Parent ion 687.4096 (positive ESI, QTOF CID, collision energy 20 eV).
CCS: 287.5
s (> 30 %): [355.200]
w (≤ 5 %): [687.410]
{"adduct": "[2M+Na]+", "formula": "C19H28N2O3"}
